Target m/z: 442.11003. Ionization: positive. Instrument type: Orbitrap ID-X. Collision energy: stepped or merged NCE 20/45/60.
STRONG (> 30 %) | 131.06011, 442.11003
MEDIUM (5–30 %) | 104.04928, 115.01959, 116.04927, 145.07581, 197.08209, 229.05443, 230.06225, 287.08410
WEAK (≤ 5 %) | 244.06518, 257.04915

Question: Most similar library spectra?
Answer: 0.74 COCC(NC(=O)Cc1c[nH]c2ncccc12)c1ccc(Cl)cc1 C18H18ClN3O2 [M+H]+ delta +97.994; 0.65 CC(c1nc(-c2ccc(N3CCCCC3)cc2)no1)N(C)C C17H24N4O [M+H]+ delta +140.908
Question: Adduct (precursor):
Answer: [M+H]+
Question: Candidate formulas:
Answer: C21H20ClN5O2S (+0.3 ppm), C17H25ClFNO7S (+0.7 ppm), C14H27F3NO5PS2 (+1.6 ppm), C13H24ClN7O4S2 (+1.8 ppm), C13H23F3NO10P (+3.6 ppm); 136 CHNOPSFCl formulas within 5 ppm
Question: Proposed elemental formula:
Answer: C21H20ClN5O2S
Question: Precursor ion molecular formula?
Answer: C21H21ClN5O2S+
Question: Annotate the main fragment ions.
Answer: 287.08410 C17H16ClO2+, 257.04915 C12H9N4OS+, 229.05443 C11H9N4S+, 116.04927 C8H6N+, 104.04928 C7H6N+
Question: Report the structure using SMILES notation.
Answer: O(CC(=O)NCc1ccc(-c2nn3c(C)nnc3s2)cc1)c1c(C)cc(C)cc1Cl
